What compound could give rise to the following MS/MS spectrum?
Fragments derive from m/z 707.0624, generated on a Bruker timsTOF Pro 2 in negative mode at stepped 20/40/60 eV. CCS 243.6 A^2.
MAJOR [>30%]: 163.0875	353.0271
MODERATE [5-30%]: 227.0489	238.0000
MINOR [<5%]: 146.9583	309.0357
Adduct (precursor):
[2M-H]-
What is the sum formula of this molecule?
C14H14N2O5S2
Which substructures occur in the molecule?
carboxylic acid, amide, aniline nitrogen, sulfonamide, benzene ring, thiophene
Any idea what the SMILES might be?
NC(=O)CCN(c1ccccc1)S(=O)(=O)c1cc(C(=O)O)cs1
